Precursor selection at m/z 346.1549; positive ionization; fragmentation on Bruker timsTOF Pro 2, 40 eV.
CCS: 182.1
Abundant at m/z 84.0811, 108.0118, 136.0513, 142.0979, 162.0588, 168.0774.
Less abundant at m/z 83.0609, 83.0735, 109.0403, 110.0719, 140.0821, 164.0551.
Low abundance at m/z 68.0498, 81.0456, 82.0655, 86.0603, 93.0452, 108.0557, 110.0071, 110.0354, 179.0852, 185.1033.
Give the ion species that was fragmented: [M+H]+. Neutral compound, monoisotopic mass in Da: 345.1471. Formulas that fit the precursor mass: C21H19N3O2 (-0.3 ppm), C13H23N5O4S (+1.6 ppm), C10H21F2N5O6 (+4.7 ppm), C16H25FNO4P (-8.4 ppm); 57 CHNOPSFCl formulas within 10 ppm. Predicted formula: C13H23N5O4S. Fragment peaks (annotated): 168.0774 C7H10N3O2+, 162.0588 C6H12NO2S+, 142.0979 C6H12N3O+, 140.0821 C6H10N3O+, 136.0513 C6H6N3O+, 108.0118 C2H6NO2S+, 84.0811 C5H10N+, 83.0609 C4H7N2+. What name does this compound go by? 1-(1-methanesulfonylpiperidin-4-yl)-3-[1-(2-methoxyethyl)-1H-pyrazol-4-yl]urea. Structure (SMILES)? n1(CCOC)cc(NC(=O)NC2CCN(S(C)(=O)=O)CC2)cn1.
